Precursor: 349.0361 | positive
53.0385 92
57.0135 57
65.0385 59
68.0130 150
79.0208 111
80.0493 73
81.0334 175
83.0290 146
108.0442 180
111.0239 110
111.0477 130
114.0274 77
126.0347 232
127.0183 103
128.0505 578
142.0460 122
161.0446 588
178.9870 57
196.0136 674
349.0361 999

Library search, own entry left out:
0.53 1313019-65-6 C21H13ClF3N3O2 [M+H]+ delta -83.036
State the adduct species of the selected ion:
[M+H]+
Which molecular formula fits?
C14H9ClF4N2O2
Assign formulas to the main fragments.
196.0136 C7H6ClF3N+; 161.0446 C7H6F3N+; 128.0505 C6H7FNO+; 126.0347 C6H5FNO+; 108.0442 C6H6NO+
functional_groups:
phenol; urea; benzene ring; trifluoromethyl; aryl fluoride; aryl chloride
Give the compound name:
1-(4-chloro-3-(trifluoromethyl)phenyl)-3-(2-fluoro-4-hydroxyphenyl)urea
Structure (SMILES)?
O=C(Nc1ccc(Cl)c(C(F)(F)F)c1)Nc1ccc(O)cc1F
MS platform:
Orbitrap ID-X, MSn scans merged into one pseudo-MS2
CE:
NCE 20/40/45/60 merged
